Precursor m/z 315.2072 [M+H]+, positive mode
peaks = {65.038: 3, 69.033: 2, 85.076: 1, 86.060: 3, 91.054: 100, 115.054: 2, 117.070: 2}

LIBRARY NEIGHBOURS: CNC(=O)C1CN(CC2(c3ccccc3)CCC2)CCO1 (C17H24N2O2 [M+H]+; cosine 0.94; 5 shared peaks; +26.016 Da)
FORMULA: C19H26N2O2
FRAGMENTS: 91.054 C7H7+
RDBE: 8
SMILES: O=C(CCCNC(=O)C1CC1)NC(c1ccccc1)C1CCC1
INSTRUMENT: Bruker timsTOF Pro 2
COLLISION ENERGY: 60 eV
CCS: 183.5
